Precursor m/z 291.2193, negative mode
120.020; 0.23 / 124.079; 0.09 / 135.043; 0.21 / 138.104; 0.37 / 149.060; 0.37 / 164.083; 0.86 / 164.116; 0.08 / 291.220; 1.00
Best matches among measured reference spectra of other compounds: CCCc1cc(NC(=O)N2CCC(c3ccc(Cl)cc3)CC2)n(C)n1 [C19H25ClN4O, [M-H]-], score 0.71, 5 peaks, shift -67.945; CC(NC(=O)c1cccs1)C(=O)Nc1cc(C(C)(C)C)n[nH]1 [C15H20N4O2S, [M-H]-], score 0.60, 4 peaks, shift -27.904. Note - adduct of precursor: [M-H]-. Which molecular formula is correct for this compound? C16H28N4O. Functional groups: urea; pyrazole. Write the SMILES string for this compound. CCCc1cc(NC(=O)N2CCCC(CC)CC2)n(C)n1. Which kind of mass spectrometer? Bruker timsTOF Pro 2. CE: 40 eV. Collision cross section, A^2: 181.4.
